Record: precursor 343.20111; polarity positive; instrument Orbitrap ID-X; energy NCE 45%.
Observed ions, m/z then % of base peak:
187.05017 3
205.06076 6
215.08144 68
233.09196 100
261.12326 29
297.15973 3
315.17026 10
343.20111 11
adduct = [M+H]+
neutral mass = 342.1943
formula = C20H26N2O3
groups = ester; aniline nitrogen; benzene ring; pyridine
smiles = CCOC(=O)c1cnc2ccc(OCC)cc2c1NC1CCCCC1
